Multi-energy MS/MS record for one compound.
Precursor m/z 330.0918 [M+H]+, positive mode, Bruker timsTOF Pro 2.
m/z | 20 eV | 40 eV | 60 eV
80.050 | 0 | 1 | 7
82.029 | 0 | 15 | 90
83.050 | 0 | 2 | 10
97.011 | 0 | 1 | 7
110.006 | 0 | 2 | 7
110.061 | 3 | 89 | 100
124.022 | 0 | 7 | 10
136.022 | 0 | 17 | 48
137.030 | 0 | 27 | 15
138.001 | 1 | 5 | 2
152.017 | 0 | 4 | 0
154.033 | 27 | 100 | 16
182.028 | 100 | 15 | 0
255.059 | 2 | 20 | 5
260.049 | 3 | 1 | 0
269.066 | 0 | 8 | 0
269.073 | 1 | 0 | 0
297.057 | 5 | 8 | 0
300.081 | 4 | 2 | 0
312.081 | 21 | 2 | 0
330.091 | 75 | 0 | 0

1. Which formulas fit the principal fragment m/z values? 312.081 C16H14N3O2S+; 154.033 C7H8NOS+; 137.030 C7H7NS+; 136.022 C7H6NS+; 124.022 C6H6NS+
2. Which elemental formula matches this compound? C16H15N3O3S
3. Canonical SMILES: COc1ccccc1-c1noc(-c2cnc(C3CCCO3)s2)n1
